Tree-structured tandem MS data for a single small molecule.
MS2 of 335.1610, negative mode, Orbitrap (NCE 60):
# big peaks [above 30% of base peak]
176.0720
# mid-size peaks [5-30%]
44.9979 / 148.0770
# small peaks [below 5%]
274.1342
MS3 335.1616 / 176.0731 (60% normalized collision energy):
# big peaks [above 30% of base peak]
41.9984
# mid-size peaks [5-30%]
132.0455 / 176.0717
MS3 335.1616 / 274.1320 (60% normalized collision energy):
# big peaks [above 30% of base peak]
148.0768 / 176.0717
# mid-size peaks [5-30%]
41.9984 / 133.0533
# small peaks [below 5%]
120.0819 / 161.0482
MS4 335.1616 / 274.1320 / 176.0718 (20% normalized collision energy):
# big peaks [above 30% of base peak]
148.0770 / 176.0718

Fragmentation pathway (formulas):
C17H23N2O5-, minus C7H13NO3 gives C10H10NO2-
C17H23N2O5-, minus C2H5O2 gives C15H18N2O3-, minus C5H8NO gives C10H10NO2-
Question: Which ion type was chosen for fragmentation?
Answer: [M+HCOO]-
Question: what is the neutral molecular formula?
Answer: C16H22N2O3
Question: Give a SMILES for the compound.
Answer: C1CC(=O)NC(C(=O)Nc2c(C)cc(OC)c(C)c2C)C1
